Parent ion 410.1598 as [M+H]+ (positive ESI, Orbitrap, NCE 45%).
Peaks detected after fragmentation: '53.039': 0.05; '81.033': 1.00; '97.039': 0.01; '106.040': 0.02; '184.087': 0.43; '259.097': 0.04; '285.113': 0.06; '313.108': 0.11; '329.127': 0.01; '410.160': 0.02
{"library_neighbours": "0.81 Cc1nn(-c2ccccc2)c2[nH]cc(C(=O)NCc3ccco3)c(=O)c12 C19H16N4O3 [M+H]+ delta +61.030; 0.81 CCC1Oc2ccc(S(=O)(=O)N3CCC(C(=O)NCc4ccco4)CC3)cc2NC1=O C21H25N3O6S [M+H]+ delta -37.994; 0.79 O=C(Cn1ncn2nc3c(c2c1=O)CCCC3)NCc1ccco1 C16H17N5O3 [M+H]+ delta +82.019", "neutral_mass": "409.1539", "candidate_formulas": "C11H21ClF5N9 (-0.8 ppm), C18H32ClNO3S2 (+3.2 ppm), C24H24FNO2S (+3.3 ppm), C24H19N5O2 (-3.3 ppm), C16H25F6NO2S (+3.7 ppm); 68 CHNOPSFCl formulas within 5 ppm", "formula": "C24H19N5O2", "fragments": "313.108 C19H13N4O+, 285.113 C18H13N4+, 81.033 C5H5O+, 53.039 C4H5+", "name": "N-[(FURAN-2-YL)METHYL]-3-({2-PHENYLIMIDAZO[1,2-A]PYRAZIN-3-YL}AMINO)BENZAMIDE", "smiles": "O=C(NCc1ccco1)c1cccc(Nc2c(-c3ccccc3)nc3cnccn23)c1"}
